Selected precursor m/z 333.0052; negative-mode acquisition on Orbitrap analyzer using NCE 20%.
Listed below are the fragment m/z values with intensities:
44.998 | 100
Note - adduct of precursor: [M+HCOO]-
What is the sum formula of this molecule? C11H10Cl2N2O3
Which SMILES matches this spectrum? OC1CN(c2nc3cc(Cl)cc(Cl)c3o2)CC1O
Which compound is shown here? 1-(5,7-dichloro-1,3-benzoxazol-2-yl)pyrrolidine-3,4-diol
